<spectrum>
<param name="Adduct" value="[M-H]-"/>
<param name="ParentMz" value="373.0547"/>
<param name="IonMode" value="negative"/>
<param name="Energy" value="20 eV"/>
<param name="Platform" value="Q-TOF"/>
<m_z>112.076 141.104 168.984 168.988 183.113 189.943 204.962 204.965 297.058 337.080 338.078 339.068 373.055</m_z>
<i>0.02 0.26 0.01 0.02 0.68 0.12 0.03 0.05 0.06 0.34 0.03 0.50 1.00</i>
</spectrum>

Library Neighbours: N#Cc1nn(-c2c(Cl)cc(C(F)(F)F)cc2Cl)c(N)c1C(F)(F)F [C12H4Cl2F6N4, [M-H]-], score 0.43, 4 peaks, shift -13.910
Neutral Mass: 374.0623
Formula: C16H20Cl2N2O2S
Fragments: 337.080 C16H18ClN2O2S-; 204.965 C8H7Cl2S-; 189.943 C7H4Cl2S-; 183.113 C9H15N2O2-; 141.104 C7H13N2O-
Neutral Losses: ClH (hydrogen chloride) to 337.080
Groups: amide; thioether; benzene ring; piperidine; aryl chloride
Smiles: CC(=O)N1CCC(NC(=O)CSCc2ccc(Cl)cc2Cl)CC1
